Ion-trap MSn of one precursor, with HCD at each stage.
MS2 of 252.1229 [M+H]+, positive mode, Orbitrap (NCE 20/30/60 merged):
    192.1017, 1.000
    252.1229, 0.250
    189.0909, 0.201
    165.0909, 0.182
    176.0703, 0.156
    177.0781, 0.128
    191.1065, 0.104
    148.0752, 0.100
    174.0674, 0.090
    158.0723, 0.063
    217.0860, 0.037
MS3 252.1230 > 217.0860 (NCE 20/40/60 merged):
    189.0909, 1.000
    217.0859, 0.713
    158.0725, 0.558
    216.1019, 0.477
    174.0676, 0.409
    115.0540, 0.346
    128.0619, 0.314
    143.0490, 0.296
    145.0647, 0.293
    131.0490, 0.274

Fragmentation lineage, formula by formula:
C13H18NO4+ -(H5NO)-> C13H13O3+
{"formula": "C13H17NO4", "class": "Organoheterocyclic compounds / Tetrahydroisoquinolines", "smiles": "COc1cc2c(cc1OC)C(CC(=O)O)NCC2"}
